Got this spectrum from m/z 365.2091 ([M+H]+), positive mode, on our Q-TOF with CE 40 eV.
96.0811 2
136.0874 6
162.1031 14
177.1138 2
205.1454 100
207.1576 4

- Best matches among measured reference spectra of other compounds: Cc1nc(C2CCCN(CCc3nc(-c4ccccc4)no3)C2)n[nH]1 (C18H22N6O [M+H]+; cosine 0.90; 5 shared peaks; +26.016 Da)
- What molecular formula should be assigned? C20H24N6O
- Can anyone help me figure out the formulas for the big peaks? 205.1454 C11H17N4+; 162.1031 C9H12N3+; 136.0874 C7H10N3+
- Which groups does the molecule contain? tertiary amine; benzene ring; piperidine
- Resolved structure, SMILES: c1ccc(-c2noc(CCN3CCCC(c4n[nH]c(C5CC5)n4)C3)n2)cc1
